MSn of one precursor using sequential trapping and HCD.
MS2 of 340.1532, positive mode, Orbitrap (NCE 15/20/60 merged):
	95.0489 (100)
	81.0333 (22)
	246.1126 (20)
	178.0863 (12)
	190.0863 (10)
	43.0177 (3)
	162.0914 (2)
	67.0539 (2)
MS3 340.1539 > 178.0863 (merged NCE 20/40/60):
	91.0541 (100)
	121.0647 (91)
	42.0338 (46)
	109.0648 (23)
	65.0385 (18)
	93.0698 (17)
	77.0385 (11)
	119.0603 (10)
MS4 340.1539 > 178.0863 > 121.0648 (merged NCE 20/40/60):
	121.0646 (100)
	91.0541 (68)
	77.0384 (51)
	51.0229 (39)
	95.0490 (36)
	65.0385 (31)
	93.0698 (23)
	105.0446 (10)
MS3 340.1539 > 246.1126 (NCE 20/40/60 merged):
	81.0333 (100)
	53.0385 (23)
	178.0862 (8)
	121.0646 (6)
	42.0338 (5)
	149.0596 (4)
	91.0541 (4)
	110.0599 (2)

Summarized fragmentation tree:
C20H22NO4+ -(C10H10O2)-> C10H12NO2+ -(C2H3NO)-> C8H9O+
C20H22NO4+ -(C6H6O)-> C14H16NO3+
Question: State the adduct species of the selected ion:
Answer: [M+H]+
Question: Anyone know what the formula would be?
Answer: C20H21NO4
Question: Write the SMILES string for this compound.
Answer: Cc1cccc(OCC(=O)N(Cc2ccco2)Cc2ccc(C)o2)c1
Question: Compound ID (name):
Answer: N-(furan-2-ylmethyl)-N-[(5-methylfuran-2-yl)methyl]-2-(3-methylphenoxy)acetamide
